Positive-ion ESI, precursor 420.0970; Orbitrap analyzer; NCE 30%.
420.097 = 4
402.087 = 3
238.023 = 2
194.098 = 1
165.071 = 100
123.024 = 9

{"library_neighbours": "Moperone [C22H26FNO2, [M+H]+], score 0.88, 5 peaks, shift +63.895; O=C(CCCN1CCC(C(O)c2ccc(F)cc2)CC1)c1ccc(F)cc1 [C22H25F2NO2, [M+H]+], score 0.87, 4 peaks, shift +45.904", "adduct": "[M+H]+", "neutral_mass": "419.0896", "formula": "C21H23BrFNO2", "precursor_ion": "C21H24BrFNO2+", "neutral_losses": "H2O (water) to 402.087", "class": "Organooxygen compounds / Carbonyl compounds", "smiles": "C(CCC(=O)c1ccc(F)cc1)N1CCC(O)(c2ccc(Br)cc2)CC1", "name": "bromperidol"}
